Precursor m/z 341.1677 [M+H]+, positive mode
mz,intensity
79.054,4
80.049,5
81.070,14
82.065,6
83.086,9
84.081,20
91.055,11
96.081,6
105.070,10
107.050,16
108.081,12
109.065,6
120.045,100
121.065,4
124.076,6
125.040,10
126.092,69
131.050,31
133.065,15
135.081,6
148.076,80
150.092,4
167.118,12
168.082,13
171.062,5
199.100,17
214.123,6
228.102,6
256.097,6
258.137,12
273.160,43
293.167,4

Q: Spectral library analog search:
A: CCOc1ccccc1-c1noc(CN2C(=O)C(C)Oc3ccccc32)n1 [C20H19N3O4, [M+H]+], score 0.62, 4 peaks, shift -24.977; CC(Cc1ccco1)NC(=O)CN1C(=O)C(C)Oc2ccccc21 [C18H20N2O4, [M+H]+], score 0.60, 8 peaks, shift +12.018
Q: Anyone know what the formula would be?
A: C17H22F2N2O3
Q: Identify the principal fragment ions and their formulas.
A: 273.160 C16H21N2O2+; 133.065 C9H9O+; 131.050 C9H7O+; 126.092 C7H12NO+; 84.081 C5H10N+
Q: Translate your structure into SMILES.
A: c1(C(F)(F)C(=O)N2CCCC(CC(N)=O)C2)ccccc1OCC
Q: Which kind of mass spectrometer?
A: Bruker timsTOF Pro 2
Q: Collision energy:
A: 40 eV
Q: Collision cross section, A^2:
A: 170.9
